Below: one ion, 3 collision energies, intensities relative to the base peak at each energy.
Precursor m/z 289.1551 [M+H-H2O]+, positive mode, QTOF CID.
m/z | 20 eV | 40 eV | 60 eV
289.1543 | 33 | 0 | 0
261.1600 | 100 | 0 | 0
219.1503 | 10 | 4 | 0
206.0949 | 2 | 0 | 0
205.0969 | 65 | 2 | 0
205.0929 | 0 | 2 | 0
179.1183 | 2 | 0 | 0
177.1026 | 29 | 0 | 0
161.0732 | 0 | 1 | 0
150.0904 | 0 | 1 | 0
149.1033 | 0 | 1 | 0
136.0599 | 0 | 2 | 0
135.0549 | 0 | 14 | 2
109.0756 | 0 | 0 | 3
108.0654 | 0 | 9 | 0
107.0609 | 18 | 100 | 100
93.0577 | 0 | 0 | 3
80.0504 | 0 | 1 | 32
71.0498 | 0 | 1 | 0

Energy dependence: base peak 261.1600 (C15H21N2O2+) at low CE -> 107.0609 (C6H7N2+) at high CE.
List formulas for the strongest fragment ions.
261.1600 C15H21N2O2+; 205.0969 C11H13N2O2+; 177.1026 C10H13N2O+; 135.0549 C7H7N2O+; 107.0609 C6H7N2+; 80.0504 C5H6N+
Identify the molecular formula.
C16H22N2O4
Title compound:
2,2-dimethyl-3-{[4-(2-methylpropanamido)phenyl]carbamoyl}propanoic acid
Output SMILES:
CC(C)C(=O)Nc1ccc(NC(=O)CC(C)(C)C(=O)O)cc1
